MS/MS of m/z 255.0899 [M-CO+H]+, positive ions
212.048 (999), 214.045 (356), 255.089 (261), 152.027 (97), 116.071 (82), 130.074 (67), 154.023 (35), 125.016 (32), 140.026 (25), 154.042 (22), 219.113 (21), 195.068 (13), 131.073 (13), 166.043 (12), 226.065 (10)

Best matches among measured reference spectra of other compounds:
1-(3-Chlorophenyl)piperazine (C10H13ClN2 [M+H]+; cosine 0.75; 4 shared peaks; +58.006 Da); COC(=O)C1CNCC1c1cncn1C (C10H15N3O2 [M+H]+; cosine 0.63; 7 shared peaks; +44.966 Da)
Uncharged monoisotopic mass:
282.0771
Which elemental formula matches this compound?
C13H15ClN2O3
Which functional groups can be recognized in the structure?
ester, lactam, methoxy, tertiary amine, benzene ring, piperazine, aryl chloride
Structure, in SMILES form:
COC(=O)CN1CCNC(=O)C1c1ccccc1Cl
Instrument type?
Bruker timsTOF Pro 2
Which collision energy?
20 eV
CCS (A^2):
151.8
